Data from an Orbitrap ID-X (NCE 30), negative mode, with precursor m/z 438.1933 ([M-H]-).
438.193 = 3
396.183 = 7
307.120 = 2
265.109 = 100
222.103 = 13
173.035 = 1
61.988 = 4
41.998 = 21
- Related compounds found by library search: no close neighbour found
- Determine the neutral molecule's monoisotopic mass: 439.2008
- Top-ranked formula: C26H25N5O2
- Formula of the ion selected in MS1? C26H24N5O2-
- Best-matching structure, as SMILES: CC(=O)N1CCC(NC(=O)c2cc(-c3ccccc3)nc3c2c(C)nn3C)c2ccccc21
